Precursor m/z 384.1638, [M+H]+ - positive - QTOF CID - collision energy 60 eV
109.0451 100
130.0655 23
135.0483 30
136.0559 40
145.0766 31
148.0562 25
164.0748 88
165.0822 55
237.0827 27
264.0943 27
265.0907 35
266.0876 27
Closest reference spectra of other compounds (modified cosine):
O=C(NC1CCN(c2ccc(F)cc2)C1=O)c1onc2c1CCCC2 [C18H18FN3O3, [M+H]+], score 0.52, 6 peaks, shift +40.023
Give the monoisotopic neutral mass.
383.1558
Which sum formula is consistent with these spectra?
C20H19F2N5O
Annotate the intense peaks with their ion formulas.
165.0822 C9H10FN2+, 136.0559 C8H7FN+, 109.0451 C7H6F+
Ring/double-bond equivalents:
13
Structure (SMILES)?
Cc1cc(F)ccc1-n1cc(C(=O)N2CCCN(C)c3ccc(F)cc32)nn1
